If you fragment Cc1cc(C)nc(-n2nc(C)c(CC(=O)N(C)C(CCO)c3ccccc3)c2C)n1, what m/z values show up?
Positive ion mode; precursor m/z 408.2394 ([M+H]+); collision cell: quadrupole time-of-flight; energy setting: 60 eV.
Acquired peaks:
strong (>30%): 91.055 [C7H7+] 105.070 [C8H9+] 174.103 [C10H12N3+] 175.110 [C12H15O+] 215.130 [C12H15N4+]
medium (5-30%): 77.039 [C6H5+] 79.054 [C6H7+] 103.054 [C8H7+] 107.061 [C6H7N2+] 117.070 [C9H9+] 134.079 188.119 198.103 [C12H12N3+] 201.114 [C11H13N4+] 243.124 [C13H15N4O+] 274.167 [C14H20N5O+]
CCS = 207.1
